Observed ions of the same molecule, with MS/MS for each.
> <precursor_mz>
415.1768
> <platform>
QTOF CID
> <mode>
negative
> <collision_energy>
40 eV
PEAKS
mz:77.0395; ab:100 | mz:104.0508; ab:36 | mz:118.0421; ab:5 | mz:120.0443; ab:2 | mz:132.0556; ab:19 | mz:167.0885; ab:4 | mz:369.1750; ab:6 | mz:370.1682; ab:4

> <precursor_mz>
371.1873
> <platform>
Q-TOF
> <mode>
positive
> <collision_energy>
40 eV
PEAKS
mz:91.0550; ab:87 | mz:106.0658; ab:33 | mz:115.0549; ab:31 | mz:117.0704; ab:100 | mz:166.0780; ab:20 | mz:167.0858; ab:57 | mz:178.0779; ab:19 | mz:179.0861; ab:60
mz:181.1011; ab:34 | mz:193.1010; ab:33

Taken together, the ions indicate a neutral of 370.1786 from 415.1768 as [M+HCOO]-; 370.1800 from 371.1873 as [M+H]+.
{"formula": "C23H22N4O", "fragments": "from the [M+HCOO]- precursor, 369.1750 C23H21N4O-; 167.0885 C13H11-; 118.0421 C6H4N3-; 77.0395 C6H5-", "smiles": "n1nn(CC(=O)NCCC(c2ccccc2)c2ccccc2)c2ccccc12"}
